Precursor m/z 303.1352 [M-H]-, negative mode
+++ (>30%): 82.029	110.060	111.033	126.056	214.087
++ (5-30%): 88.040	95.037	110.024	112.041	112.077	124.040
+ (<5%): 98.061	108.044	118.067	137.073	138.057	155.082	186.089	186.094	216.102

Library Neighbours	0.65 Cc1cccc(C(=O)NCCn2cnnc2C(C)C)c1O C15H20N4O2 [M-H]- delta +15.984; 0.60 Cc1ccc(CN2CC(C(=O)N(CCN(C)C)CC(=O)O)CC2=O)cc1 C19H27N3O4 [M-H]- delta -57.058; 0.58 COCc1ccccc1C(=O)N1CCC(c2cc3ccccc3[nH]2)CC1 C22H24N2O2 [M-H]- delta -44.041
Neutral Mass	304.1423
Formula	C16H20N2O4
Smiles	CN(CC(=O)O)C(=O)C1CC(=O)N(CCc2ccccc2)C1
Instrument	Bruker timsTOF Pro 2
Collision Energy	40 eV
Ccs	172.4
